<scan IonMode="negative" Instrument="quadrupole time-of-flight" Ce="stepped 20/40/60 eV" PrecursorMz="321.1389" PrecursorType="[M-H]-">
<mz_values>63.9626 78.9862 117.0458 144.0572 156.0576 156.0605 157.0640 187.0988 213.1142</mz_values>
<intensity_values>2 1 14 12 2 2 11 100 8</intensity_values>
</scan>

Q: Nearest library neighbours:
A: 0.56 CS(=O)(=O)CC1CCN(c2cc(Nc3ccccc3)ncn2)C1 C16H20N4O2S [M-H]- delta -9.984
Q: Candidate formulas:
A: C15H22N4O2S (-0.5 ppm), C15H28ClO3P (-0.9 ppm), C14H24ClF5 (-7.7 ppm), C7H18F4N8O2 (-8.4 ppm), C9H20FN8O2P (+9.6 ppm); 39 CHNOPSFCl formulas within 10 ppm
Q: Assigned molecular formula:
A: C15H22N4O2S
Q: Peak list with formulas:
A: 213.1142 C12H13N4-, 187.0988 C10H11N4-, 144.0572 C8H6N3-
Q: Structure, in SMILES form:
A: CCS(=O)(=O)CC(C)N(C)Cc1nc(N)c2ccccc2n1
